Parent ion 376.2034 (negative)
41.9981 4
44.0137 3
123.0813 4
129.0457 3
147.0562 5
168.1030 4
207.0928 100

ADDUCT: [M-H]-
FORMULA: C23H27N3O2
FRAGMENTS: 207.0928 C14H11N2-, 168.1030 C9H14NO2-, 41.9981 CNO-
GROUPS: amide, alcohol, benzene ring, imidazole
SMILES: OCC1CCCCCC1NC(=O)C(c1ccccc1)n1cnc2ccccc21
INSTRUMENT: Orbitrap ID-X
COLLISION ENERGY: 30% (normalized)
